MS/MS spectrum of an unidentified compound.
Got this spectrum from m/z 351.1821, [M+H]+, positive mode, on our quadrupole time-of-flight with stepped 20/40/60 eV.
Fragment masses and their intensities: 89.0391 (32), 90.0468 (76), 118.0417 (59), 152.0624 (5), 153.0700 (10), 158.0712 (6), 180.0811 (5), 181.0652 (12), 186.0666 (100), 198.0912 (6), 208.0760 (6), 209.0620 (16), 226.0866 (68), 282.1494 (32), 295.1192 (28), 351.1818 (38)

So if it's [M+H]+, the molecule itself is 351.1821 - 1.0073 = 350.1748 Da.
Of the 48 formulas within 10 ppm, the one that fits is C20H22N4O2 (+1.6 ppm, RDBE 12).
Annotated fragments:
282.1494 C18H20NO2+, loss of C2H3N3
226.0866 C14H12NO2+, loss of C6H11N3
186.0666 C10H8N3O+, loss of C10H15NO
90.0468 C7H6+, loss of C13H17N4O2
89.0391 C7H5+, loss of C13H18N4O2
Which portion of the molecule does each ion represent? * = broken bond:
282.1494 *Cc1cccc(C(=O)Nc2cc(C(C)(C)C)ccc2O)c1
226.0866 *Cc1cccc(C(=O)Nc2cc(*)ccc2O)c1
186.0666 *C(=O)c1cccc(Cn2cncn2)c1
90.0468 *Cc1cccc(*)c1
The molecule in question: N-(5-tert-butyl-2-hydroxyphenyl)-3-[(1H-1,2,4-triazol-1-yl)methyl]benzamide (C20H22N4O2), SMILES CC(C)(C)c1ccc(O)c(NC(=O)c2cccc(Cn3cncn3)c2)c1.
